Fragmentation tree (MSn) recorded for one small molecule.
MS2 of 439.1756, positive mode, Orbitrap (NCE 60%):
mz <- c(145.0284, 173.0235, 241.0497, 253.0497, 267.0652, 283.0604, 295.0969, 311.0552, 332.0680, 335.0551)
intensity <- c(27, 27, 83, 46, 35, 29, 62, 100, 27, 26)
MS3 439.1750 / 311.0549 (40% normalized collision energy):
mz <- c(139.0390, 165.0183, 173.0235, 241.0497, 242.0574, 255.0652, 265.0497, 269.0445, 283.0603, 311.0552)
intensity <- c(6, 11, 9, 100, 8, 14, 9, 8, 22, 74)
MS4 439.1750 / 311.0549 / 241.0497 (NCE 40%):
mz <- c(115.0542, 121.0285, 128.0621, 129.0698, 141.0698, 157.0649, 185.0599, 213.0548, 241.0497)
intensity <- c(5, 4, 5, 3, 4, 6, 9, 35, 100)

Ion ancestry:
C25H27O7+, minus C8H16O gives C17H11O6+, minus C3H2O2 gives C14H9O4+
1. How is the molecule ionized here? [M+H]+
2. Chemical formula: C25H26O7
3. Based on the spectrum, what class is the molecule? Flavonoids / Flavones
4. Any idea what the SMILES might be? C=C(C)C(O)Cc1c(O)cc(O)c2c(=O)c(CC=C(C)C)c(-c3ccc(O)cc3O)oc12
